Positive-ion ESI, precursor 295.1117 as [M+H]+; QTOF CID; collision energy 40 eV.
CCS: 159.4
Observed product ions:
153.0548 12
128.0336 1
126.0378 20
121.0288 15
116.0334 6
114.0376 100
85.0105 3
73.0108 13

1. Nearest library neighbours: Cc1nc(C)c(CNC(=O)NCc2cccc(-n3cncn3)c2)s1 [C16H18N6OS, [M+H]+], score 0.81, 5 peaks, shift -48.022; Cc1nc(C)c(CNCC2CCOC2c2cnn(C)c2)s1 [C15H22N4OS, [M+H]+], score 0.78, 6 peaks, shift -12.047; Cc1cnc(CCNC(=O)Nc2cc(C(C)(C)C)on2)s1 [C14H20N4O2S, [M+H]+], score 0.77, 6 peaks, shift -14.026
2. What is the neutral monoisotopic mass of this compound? 294.1038
3. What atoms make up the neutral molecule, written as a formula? C14H18N2O3S
4. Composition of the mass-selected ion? C14H19N2O3S+
5. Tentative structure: s1c(C)nc(C)c1CNCc1cc(C(=O)OC)c(C)o1
